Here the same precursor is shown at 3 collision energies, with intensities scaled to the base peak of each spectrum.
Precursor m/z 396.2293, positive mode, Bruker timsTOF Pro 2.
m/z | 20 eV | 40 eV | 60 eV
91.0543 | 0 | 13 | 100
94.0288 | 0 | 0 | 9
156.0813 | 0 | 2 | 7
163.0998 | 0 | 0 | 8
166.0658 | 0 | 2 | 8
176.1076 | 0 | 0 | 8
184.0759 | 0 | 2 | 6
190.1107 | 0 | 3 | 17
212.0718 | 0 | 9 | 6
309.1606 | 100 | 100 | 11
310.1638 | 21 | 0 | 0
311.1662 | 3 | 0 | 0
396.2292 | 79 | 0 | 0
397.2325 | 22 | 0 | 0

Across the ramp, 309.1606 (C19H21N2O2+) is the base peak at the low end and 91.0543 (C7H7+) at the high end.
Question: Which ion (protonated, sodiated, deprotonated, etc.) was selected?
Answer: [M+H]+
Question: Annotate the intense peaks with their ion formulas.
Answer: 309.1606 C19H21N2O2+; 190.1107 C11H14N2O+; 91.0543 C7H7+
Question: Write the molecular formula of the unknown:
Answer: C23H29N3O3
Question: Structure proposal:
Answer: O=C(c1ccnc(OCc2ccccc2)c1)N1CCCCC1CN1CCOCC1
